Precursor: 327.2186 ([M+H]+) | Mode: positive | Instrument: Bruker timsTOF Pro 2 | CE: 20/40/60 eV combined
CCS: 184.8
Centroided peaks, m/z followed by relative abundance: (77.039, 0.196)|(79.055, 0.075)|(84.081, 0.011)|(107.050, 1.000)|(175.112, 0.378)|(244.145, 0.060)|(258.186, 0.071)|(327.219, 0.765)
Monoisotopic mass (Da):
326.2107
Precursor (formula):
C19H27N4O+
Dominant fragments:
258.186 C17H24NO+, 175.112 C12H15O+, 107.050 C7H7O+, 79.055 C6H7+, 77.039 C6H5+
The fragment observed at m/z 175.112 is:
C12H15O+
Which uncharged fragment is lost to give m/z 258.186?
C2H3N3
Hallmark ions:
77.039 = phenyl
Molecular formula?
C19H26N4O
rdbe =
9
Substructures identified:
tertiary amine, benzene ring, piperidine
Structure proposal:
c1cc(CN2CCC(n3cncn3)CC2)cc(OC2CCCC2)c1
